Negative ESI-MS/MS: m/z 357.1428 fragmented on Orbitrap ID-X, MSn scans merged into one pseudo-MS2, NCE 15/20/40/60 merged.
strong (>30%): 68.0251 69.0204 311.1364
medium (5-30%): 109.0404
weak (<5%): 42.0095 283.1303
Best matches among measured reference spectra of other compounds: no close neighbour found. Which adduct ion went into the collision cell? [M+HCOO]-. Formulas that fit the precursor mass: C10H21FN4O6 (+0.3 ppm), C14H16N8O (-0.4 ppm), C12H25ClN2O5 (-1.9 ppm), C19H18F2N2 (+2.5 ppm), C13H20N4O5 (+3.9 ppm); 18 CHNOPSFCl formulas within 5 ppm. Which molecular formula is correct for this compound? C14H16N8O. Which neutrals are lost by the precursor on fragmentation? CH2O2 (formic acid from the adduct) to 311.1364. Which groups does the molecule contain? amide, benzene ring. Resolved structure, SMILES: O=C(CCCn1cnnn1)Nc1ccc(Cn2cncn2)cc1.
